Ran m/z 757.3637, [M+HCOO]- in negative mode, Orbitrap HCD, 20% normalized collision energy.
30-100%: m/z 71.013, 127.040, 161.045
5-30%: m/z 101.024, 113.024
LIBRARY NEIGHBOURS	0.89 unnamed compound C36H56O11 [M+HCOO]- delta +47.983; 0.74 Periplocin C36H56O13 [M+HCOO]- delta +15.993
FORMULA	C36H56O14
FRAGMENTS	161.045 C6H9O5-; 127.040 C6H7O3-; 71.013 C3H3O2-
DIAGNOSTIC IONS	113.024 = hexuronic-acid or hexose ring fragment
NP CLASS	Terpenoids; Steroids
GROUPS	lactone, alcohol, methoxy, glycoside, steroid-type tetracycle
NAME	Acobioside a
SMILES	C1OC(=O)C=C1C1CCC2(O)C3CCC4CC(OC5OC(C)C(OC6OC(CO)C(O)C(O)C6O)C(OC)C5O)CC(O)C4(C)C3CCC12C
REPORTED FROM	Acokanthera oblongifolia
